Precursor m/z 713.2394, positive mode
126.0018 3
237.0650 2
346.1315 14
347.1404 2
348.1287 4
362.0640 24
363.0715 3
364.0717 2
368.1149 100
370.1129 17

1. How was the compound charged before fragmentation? [2M+Na]+
2. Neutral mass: 345.1244
3. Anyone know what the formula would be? C18H20ClN3O2
4. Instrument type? Bruker timsTOF Pro 2
5. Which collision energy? stepped 20/40/60 eV
6. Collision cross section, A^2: 254.9
